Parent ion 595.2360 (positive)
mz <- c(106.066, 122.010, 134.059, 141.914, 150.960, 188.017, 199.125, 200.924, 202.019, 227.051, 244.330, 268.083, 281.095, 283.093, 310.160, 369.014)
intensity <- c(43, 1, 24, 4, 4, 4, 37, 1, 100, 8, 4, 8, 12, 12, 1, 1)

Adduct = [2M+H]+
Formula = C13H19N3O3S
Fragments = 281.095 C13H17N2O3S+; 134.059 C8H8NO+; 106.066 C7H8N+
Smiles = CNC(=O)c1ccc(S(=O)(=O)N2CCC(CN)C2)cc1
Name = 4-{[3-(aminomethyl)pyrrolidin-1-yl]sulfonyl}-N-methylbenzamide
Instrument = Bruker timsTOF Pro 2
Collision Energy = 60 eV
Ccs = 234.4
